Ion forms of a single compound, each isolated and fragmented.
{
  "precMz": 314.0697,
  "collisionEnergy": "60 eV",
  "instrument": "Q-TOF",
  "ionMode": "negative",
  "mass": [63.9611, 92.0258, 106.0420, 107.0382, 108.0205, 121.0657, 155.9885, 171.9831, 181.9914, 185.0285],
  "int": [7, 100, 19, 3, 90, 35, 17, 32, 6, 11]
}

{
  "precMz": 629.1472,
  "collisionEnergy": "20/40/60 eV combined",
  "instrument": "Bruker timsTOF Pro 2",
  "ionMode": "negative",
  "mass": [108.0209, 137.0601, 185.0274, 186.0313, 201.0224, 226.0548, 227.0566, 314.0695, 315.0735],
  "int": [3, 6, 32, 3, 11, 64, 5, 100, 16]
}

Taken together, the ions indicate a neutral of 315.0770 from 314.0697 as [M-H]-, 315.0772 from 629.1472 as [2M-H]-.
Deduce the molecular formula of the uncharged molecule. C13H17NO6S
Main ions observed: from the [2M-H]- precursor, 314.0695 C13H16NO6S-; 226.0548 C10H12NO3S-; 185.0274 C8H9O3S-
Elucidated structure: CCOc1ccc(S(=O)(=O)N2CCOCC2C(=O)O)cc1
